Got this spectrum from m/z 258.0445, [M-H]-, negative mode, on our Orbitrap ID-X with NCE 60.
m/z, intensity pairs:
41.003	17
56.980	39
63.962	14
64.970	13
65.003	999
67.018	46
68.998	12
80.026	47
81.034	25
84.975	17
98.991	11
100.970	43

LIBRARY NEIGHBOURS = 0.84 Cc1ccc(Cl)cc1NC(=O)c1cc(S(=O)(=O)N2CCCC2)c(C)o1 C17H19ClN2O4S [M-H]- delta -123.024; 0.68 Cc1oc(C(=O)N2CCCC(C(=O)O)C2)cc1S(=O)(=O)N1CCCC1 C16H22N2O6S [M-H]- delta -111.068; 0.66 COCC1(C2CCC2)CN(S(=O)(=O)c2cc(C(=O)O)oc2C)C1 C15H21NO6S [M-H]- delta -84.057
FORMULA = C10H13NO5S
PRECURSOR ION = C10H12NO5S-
FRAGMENTS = 80.026 C5H4O-, 67.018 C4H3O-, 65.003 C4HO-
SMILES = Cc1oc(C(=O)O)cc1S(=O)(=O)N1CCCC1
